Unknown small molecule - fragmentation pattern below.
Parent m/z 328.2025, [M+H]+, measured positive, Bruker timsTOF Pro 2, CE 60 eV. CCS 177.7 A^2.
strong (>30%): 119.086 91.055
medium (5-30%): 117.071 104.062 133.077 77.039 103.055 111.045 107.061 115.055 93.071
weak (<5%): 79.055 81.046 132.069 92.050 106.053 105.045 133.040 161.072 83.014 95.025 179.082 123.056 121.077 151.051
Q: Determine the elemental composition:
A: C19H25N3O2
Q: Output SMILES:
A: Cc1ccc(CN(C)C(=O)C2CCCOC2c2ncc[nH]2)cc1C
Q: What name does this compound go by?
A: (2R,3R)-N-[(3,4-dimethylphenyl)methyl]-2-(1H-imidazol-2-yl)-N-methyloxane-3-carboxamide
